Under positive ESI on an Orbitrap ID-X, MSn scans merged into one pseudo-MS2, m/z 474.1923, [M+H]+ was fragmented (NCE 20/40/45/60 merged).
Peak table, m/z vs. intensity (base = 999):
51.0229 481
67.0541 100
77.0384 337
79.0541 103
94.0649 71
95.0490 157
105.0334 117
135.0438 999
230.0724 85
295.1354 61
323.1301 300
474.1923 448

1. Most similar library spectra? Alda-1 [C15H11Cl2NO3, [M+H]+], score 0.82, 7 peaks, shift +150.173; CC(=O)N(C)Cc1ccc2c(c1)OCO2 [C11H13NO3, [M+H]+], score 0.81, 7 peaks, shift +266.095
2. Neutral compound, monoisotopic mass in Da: 473.1863
3. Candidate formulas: C29H31NOS2 (+0.7 ppm), C26H24FN5O3 (-2.7 ppm), C20H28F5NO6 (+2.8 ppm), C18H25F2N7O6 (+3.4 ppm), C15H29F2N7O6S (-3.8 ppm); 112 CHNOPSFCl formulas within 5 ppm
4. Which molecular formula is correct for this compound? C26H24FN5O3
5. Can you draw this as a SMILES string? c12cc(CNC(=O)C3CCCN(c4nccn5nc(-c6ccc(F)cc6)cc45)C3)ccc1OCO2
6. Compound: N-[(2H-1,3-BENZODIOXOL-5-YL)METHYL]-1-[2-(4-FLUOROPHENYL)PYRAZOLO[1,5-A]PYRAZIN-4-YL]PIPERIDINE-3-CARBOXAMIDE
